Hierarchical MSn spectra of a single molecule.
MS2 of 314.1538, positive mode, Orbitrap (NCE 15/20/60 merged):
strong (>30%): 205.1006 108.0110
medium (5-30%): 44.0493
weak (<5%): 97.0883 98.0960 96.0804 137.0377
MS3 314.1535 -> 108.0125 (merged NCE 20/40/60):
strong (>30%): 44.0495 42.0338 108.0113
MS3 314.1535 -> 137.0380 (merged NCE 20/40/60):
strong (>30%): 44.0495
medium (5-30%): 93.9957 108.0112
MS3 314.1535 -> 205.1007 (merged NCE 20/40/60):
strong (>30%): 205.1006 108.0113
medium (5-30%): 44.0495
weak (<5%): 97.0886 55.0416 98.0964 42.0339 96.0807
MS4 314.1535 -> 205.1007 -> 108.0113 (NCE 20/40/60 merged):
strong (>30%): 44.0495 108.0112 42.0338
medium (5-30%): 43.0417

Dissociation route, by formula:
C14H24N3O3S+ -(C11H15NO)-> C3H9N2O2S+
C14H24N3O3S+ -(C6H7NO)-> C8H17N2O2S+ -(C6H11N)-> C2H6NO2S+
1. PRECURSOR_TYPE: [M+H]+
2. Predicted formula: C14H23N3O3S
3. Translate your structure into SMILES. Cc1cccnc1OCC1CCN(S(=O)(=O)N(C)C)CC1
